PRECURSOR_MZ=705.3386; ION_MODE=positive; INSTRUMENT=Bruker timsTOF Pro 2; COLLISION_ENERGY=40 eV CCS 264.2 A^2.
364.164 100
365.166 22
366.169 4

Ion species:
[2M+Na]+
Which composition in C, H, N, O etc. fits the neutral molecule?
C19H23N3O3
Count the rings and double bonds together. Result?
10
